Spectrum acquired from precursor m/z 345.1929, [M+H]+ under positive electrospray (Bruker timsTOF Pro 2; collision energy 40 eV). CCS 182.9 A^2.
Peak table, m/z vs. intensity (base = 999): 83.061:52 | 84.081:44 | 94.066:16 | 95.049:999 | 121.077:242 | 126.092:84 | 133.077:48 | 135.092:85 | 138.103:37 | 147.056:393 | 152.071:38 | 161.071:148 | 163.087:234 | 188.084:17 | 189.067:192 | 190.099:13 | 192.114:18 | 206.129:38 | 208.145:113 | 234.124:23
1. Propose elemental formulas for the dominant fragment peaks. 208.145 C11H18N3O+, 189.067 C10H9N2O2+, 163.087 C9H11N2O+, 161.071 C9H9N2O+, 147.056 C8H7N2O+, 135.092 C8H11N2+, 121.077 C7H9N2+, 95.049 C6H7O+
2. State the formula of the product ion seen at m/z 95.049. C6H7O+
3. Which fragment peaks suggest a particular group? 84.081 = tetrahydropyridinium (piperidine type)
4. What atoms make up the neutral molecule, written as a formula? C18H24N4O3
5. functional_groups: amide, lactam, furan, pyrazole
6. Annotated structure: CCN1C(=O)CCC(C(=O)NCc2occc2C)C1c1ccnn1C
